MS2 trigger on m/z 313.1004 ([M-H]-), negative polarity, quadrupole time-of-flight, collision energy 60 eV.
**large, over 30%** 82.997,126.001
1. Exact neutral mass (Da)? 314.1089
2. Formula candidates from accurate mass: C17H18N2O2S (-3.9 ppm), C12H21F3N2S2 (-6.8 ppm), C12H13F3N6O (-8.3 ppm), C15H15ClN6 (+9.6 ppm); 55 CHNOPSFCl formulas within 10 ppm
3. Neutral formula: C17H18N2O2S
4. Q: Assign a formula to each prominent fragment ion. 126.001 C5H4NOS-, 82.997 C4H3S-
5. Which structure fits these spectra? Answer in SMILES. NC(=O)c1csc(C(=O)NC2(c3ccccc3)CCCC2)c1
6. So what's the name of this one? N2-(1-phenylcyclopentyl)thiophene-2,4-dicarboxamide
